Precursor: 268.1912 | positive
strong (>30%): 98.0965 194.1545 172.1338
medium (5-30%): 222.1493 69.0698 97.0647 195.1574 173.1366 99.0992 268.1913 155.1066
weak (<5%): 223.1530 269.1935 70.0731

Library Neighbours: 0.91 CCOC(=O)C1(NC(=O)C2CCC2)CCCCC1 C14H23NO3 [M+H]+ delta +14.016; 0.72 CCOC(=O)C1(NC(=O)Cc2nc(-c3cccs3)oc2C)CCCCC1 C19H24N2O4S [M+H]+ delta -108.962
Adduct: [M+H]+
Candidate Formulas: C15H25NO3 (+1.8 ppm), C13H27F2NS (+2.6 ppm), C10H26ClN5O (+5.0 ppm); 8 CHNOPSFCl formulas within 10 ppm
Formula: C15H25NO3
Rdbe: 4
Smiles: CCOC(=O)C1(NC(=O)C2CCCC2)CCCCC1
Instrument: Bruker timsTOF Pro 2
Collision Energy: 20 eV
Ccs: 162.7
